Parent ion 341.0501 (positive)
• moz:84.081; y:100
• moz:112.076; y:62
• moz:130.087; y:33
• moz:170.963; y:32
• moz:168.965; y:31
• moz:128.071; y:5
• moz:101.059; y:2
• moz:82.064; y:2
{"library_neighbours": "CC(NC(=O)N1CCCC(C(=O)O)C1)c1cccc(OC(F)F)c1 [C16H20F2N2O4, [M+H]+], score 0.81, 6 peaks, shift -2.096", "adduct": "[M+H]+", "formula": "C14H17BrN2O3", "smiles": "O=C(O)C1CCCN(C(=O)NCc2ccccc2Br)C1", "instrument": "Bruker timsTOF Pro 2", "collision_energy": "40 eV", "ccs": "164.6"}
